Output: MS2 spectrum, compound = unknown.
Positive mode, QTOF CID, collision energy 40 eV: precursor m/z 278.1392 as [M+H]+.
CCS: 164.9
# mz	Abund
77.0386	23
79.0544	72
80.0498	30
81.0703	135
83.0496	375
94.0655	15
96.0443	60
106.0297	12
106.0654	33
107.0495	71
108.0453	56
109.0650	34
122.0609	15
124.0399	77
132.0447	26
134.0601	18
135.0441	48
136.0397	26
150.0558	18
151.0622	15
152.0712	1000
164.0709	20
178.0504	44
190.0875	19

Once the [M+H]+ adduct is accounted for, M = 278.1392 - 1.0073 = 277.1319 Da.
Against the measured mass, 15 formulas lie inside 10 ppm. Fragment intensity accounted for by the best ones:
C8H19N7O2S -0.6 ppm, 90%
C15H19NO4 +1.9 ppm, 96%
C9H20N5O3P +5.6 ppm, 90%
C8H16FN7O3 +7.4 ppm, 90%
C6H18F3N7S +8.2 ppm, 49%
Record: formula C15H19NO4; mass accuracy +1.9 ppm; RDBE 7; chosen by fragment support.
Main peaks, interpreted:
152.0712 C8H10NO2+, loss of C7H10O2
124.0399 C6H6NO2+, loss of C9H14O2
83.0496 C5H7O+, loss of C10H13NO3
81.0703 C6H9+, loss of C9H11NO4
79.0544 C6H7+, loss of C9H13NO4
Annotated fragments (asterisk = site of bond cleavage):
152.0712 *Nc1cccc2c1OCCO2
83.0496 *CC1CCOC1
Best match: c1ccc2c(c1NC(=O)CCC1CCOC1)OCCO2 [C15H19NO4]
